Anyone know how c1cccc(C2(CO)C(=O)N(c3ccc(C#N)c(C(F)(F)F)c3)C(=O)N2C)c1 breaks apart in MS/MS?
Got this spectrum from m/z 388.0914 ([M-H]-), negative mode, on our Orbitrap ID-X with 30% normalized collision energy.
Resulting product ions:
118.066:13[C8H8N-] 132.082:12[C9H10N-] 175.027:28 185.033:13[C8H4F3N2-] 190.051:80[C10H8NO3-] 211.012:13[C9H2F3N2O-] 343.056:100 344.100:3[C18H13F3N3O-] 358.079:72[C18H11F3N3O2-] 388.090:5[C19H13F3N3O3-]
